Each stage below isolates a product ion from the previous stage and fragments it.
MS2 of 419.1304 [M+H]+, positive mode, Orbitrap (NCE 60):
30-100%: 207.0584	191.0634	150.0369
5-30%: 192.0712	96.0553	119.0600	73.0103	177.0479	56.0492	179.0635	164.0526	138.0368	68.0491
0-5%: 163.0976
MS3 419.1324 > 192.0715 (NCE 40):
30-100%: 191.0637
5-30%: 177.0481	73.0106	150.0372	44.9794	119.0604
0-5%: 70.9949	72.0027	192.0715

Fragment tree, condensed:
C18H23N6O2S2+ -(C8H11N4O2S)-> C10H12N2S+
From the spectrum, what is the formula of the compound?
C18H22N6O2S2
Class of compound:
Organoheterocyclic compounds > Diazinanes > Piperazines
Annotation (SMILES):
Cc1csc(-c2cc(S(=O)(=O)N3CCN(c4ncccn4)CC3)c(C)n2C)n1
